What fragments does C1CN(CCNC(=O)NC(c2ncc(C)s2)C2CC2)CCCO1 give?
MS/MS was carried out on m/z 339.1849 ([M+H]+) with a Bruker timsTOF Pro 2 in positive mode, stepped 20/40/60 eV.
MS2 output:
(99.056,4) (C4H7N2O+) / (112.023,3) (C5H6NS+) / (113.072,4) (C5H9N2O+) / (127.088,8) (C6H11N2O+) / (128.108,4) (C7H14NO+) / (137.030,16) (C7H7NS+) / (143.082,11) (C6H11N2O2+) / (145.133,2) (C7H17N2O+) / (150.038,14) (C8H8NS+) / (152.054,59) (C8H10NS+) / (169.079,14) (C8H13N2S+) / (171.113,100) (C8H15N2O2+) / (195.059,3) (C9H11N2OS+) / (238.101,3) (C11H16N3OS+) / (339.185,23) (C16H27N4O2S+)
